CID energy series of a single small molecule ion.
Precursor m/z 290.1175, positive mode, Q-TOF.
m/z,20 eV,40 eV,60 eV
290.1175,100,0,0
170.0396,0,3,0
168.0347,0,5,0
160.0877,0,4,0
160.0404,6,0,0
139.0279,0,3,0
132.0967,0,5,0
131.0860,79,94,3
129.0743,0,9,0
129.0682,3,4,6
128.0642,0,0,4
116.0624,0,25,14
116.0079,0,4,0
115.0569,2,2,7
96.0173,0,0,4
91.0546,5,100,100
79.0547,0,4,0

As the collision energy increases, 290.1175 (C14H21NNaO2S+) gives way to 91.0546 (C7H7+) as the dominant ion.
1. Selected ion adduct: [M+Na]+
2. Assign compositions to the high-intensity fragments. 131.0860 C10H11+; 116.0624 C9H8+; 91.0546 C7H7+
3. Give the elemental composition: C14H21NO2S
4. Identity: N-[cyclopropyl(phenyl)methyl]butane-1-sulfonamide
5. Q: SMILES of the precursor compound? CCCCS(=O)(=O)NC(c1ccccc1)C1CC1
